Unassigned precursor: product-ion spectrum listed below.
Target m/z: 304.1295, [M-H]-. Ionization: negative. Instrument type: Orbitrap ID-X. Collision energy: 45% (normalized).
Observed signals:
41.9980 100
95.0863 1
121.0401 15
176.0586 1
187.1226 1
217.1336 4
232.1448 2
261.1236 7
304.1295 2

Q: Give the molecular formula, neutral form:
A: C15H19N3O4
Q: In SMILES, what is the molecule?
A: NC(=O)c1ccc(C(=O)N2CCC(CCC(=O)O)CC2)nc1
